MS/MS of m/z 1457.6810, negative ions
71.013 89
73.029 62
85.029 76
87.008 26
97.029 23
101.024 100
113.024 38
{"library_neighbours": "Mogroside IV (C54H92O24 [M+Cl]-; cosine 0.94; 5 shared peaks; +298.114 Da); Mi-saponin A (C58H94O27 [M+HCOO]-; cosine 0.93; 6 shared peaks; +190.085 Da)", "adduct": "[M+HCOO]-", "neutral_mass": "1412.6824", "formula": "C66H108O32", "fragments": "101.024 C4H5O3-, 85.029 C4H5O2-, 71.013 C3H3O2-", "smiles": "C1(O)C(OCC2OC(OC(=O)C34CCC(C)(C)CC3C3=CCC5C6(C)CCC(OC7OC(CO)C(O)C(OC8OC(CO)C(O)C(O)C8O)C7O)C(C)(C)C6CCC5(C)C3(C)CC4)C(O)C(O)C2O)OC(CO)C(OC2OC(C)C(OC3OC(CO)C(O)C(O)C3O)C(O)C2O)C1O", "instrument": "Orbitrap ID-X", "collision_energy": "NCE 60%"}
